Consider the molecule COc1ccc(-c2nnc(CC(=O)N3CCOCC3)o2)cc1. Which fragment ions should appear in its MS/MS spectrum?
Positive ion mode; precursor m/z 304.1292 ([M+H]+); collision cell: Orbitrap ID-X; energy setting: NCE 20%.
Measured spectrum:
88.076 4 C4H10NO+; 114.055 3 C5H8NO2+; 135.044 2; 217.061 9 C11H9N2O3+; 304.129 100 C15H18N3O4+
